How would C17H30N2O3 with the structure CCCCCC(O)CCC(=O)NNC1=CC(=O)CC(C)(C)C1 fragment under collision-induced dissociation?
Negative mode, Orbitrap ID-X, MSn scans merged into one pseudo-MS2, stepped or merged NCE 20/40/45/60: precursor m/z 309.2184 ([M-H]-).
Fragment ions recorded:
BIG PEAKS: [81.0216,122.0606,138.0917,153.1024,309.2163]
MID-SIZE PEAKS: [41.9981,134.0607,137.0837]
